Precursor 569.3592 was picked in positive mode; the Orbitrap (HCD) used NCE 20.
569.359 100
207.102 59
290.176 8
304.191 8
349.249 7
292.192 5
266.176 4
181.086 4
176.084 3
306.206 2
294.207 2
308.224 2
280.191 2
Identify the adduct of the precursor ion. [M+H]+. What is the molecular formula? C33H48N2O6. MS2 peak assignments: 304.191 C18H26NO3+; 290.176 C17H24NO3+; 207.102 C12H15O3+. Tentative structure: COc1cc(C=CCCCN2CCCN(CCCC=Cc3cc(OC)c(OC)c(OC)c3)CC2)cc(OC)c1OC.
